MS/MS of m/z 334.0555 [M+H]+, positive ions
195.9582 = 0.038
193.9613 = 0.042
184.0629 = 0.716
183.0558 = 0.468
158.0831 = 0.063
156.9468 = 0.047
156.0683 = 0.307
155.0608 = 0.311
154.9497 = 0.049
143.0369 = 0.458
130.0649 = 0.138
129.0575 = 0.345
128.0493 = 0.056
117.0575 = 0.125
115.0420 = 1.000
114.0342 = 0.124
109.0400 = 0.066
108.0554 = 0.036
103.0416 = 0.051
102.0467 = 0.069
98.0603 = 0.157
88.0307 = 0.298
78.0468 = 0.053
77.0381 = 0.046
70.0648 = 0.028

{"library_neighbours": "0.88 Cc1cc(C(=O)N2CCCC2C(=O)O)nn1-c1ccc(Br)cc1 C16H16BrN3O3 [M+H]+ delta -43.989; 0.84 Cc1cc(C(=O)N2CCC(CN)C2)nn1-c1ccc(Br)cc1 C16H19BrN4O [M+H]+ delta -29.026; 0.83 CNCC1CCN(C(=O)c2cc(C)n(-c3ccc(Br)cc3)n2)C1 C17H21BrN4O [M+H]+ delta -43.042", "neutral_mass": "333.0477", "formula": "C15H16BrN3O", "diagnostic_ions": "77.0381 = phenyl; 70.0648 = pyrrolinium (proline/pyrrolidine immonium)", "smiles": "Cc1cc(C(=O)N2CCCC2)nn1-c1ccc(Br)cc1", "instrument": "Bruker timsTOF Pro 2", "collision_energy": "60 eV", "ccs": "171.2"}
